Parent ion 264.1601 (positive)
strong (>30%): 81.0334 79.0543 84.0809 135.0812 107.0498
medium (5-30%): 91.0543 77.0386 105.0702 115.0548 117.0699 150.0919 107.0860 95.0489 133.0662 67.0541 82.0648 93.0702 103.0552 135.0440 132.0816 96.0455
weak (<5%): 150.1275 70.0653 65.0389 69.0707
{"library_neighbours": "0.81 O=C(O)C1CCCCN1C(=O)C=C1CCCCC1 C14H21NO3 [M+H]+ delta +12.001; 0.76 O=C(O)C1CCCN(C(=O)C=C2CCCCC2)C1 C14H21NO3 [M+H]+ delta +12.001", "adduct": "[M+H]+", "formula": "C15H21NO3", "diagnostic_ions": "84.0809 = tetrahydropyridinium (piperidine type)", "smiles": "O=C(CC1(O)CCC1)N1CCCCC1c1ccco1", "name": "1-[2-(furan-2-yl)piperidin-1-yl]-2-(1-hydroxycyclobutyl)ethan-1-one", "instrument": "Bruker timsTOF Pro 2", "collision_energy": "40 eV", "ccs": "158.5"}
